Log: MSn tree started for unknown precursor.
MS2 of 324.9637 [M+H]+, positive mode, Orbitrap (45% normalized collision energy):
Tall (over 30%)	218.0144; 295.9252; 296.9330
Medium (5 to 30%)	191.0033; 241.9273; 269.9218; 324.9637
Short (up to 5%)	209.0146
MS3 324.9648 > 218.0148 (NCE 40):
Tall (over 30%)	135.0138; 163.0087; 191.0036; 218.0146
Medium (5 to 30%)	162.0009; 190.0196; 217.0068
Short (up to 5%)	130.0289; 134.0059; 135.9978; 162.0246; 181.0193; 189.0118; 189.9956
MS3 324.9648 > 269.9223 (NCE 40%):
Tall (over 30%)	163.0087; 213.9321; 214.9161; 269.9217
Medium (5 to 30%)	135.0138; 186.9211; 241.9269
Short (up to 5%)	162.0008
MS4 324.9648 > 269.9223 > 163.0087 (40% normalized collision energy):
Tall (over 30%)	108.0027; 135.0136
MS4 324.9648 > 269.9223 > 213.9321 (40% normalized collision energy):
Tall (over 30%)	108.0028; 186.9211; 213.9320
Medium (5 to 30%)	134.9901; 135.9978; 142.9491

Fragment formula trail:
C12H10BrN2O2S+ -(C2H4Br)-> C10H6N2O2S+
C12H10BrN2O2S+ -(C3H5N)-> C9H5BrNO2S+ -(C2O2)-> C7H5BrNS+
{"formula": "C12H9BrN2O2S", "smiles": "CCOc1c(Br)ccc2c1sc1nc[nH]c(=O)c12"}
